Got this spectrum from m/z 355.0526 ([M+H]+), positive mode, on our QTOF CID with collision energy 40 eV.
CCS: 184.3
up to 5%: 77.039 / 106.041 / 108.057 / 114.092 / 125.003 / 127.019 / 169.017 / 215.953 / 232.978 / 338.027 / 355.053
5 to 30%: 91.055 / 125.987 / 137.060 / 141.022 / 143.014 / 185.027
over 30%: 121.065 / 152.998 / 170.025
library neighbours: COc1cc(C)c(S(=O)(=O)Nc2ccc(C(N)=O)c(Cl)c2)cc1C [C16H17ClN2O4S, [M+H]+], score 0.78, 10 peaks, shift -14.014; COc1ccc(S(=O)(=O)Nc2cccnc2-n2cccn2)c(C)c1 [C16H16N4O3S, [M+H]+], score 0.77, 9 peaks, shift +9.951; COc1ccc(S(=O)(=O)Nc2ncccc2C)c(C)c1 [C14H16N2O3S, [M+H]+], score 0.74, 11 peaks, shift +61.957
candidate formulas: C15H15ClN2O4S (+3.4 ppm), C16H13F2O5P (-4.4 ppm), C17H6N8S (+4.8 ppm), C9H20ClO10P (-8.3 ppm), C9H11F5N2O7 (-9.4 ppm); 156 CHNOPSFCl formulas within 10 ppm
formula: C15H15ClN2O4S
fragments: 215.953 C7H3ClNO3S+; 185.027 C8H9O3S+; 121.065 C8H9O+; 91.055 C7H7+; 77.039 C6H5+
smiles: COc1ccc(S(=O)(=O)Nc2ccc(C(N)=O)c(Cl)c2)c(C)c1
